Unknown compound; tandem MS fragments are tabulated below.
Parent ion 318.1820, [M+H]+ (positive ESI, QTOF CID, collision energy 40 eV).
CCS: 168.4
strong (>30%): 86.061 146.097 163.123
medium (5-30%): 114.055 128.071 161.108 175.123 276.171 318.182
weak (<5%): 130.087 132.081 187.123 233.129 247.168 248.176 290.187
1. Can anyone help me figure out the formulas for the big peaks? 163.123 C10H15N2+, 146.097 C10H12N+, 86.061 C4H8NO+
2. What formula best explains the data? C17H23N3O3
3. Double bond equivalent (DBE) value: 8
4. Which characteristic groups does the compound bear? amide; pyridine; piperidine; morpholine
5. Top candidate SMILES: c1(C2CCN(C(=O)C3CN(C(C)=O)CCO3)CC2)ccccn1
6. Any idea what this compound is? 1-{2-[4-(pyridin-2-yl)piperidine-1-carbonyl]morpholin-4-yl}ethan-1-one
